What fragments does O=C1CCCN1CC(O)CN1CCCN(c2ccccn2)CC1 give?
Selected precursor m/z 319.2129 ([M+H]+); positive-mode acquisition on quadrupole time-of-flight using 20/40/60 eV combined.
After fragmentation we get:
70.0661, 4 <C4H8N+>
78.0348, 10 <C5H4N+>
98.0609, 22 <C5H8NO+>
107.0610, 39 <C6H7N2+>
121.0764, 4 <C7H9N2+>
133.0767, 5 <C8H9N2+>
135.0920, 74 <C8H11N2+>
142.0866, 48 <C7H12NO2+>
197.1292, 9 <C10H17N2O2+>
199.1441, 16 <C10H19N2O2+>
216.1496, 4 <C13H18N3+>
319.2130, 100 <C17H27N4O2+>
